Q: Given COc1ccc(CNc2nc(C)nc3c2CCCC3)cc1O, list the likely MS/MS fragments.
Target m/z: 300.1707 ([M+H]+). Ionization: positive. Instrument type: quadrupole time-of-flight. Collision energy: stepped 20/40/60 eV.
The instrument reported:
300.1715:100 137.0608:79 164.1192:35 122.0371:19 94.0422:15 136.0878:4
Collision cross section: 178.8
